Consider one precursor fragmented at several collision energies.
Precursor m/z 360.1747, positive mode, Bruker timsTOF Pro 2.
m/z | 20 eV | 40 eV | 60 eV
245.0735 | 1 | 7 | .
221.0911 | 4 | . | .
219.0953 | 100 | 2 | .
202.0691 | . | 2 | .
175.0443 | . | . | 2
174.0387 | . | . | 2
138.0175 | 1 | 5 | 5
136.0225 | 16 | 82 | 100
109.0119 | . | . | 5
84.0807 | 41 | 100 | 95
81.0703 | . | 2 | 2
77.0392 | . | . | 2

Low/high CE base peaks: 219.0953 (C12H15N2S+) / 136.0225 (C7H6NS+).
How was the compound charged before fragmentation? [M+H]+
Determine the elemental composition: C19H25N3O2S
Report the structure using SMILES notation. O=C(NC1CCC(O)CC1)N1CCCCC1c1nc2ccccc2s1
